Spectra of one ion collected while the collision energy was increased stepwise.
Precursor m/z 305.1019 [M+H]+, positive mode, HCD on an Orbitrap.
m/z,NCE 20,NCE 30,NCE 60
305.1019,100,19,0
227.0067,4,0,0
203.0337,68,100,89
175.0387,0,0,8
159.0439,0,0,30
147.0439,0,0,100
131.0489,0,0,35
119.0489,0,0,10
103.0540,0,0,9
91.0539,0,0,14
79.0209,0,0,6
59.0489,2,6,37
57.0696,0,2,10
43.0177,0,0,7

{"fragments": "203.0337 C11H7O4+, 159.0439 C10H7O2+, 59.0489 C3H7O+", "formula": "C16H16O6", "np_class": "Shikimates and Phenylpropanoids / Coumarins", "smiles": "CC(C)(O)C(O)COc1c2ccoc2cc2oc(=O)ccc12", "name": "Oxypeucedanin", "reported_from": "Prangos pabularia, Prangos latiloba, among others"}
